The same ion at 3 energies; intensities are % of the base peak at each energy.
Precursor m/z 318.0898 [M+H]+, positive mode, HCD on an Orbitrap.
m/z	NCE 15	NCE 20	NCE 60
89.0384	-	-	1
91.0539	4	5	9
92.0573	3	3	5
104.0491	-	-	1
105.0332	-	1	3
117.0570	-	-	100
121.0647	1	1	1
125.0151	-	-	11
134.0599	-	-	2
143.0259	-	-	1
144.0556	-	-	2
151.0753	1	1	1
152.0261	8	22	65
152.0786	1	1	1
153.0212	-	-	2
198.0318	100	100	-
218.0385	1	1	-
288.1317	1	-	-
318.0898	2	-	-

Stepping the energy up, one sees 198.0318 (C9H9ClNO2+) lose its lead to 117.0570 (C8H7N+).
Q: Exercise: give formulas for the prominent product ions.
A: 198.0318 C9H9ClNO2+; 152.0261 C8H7ClN+; 125.0151 C7H6Cl+; 117.0570 C8H7N+
Q: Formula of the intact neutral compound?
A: C17H16ClNO3
Q: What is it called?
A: 2-(3-chloro-2-methylanilino)-4-oxo-4-phenylbutanoic acid
Q: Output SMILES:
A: Cc1c(Cl)cccc1NC(CC(=O)c1ccccc1)C(=O)O
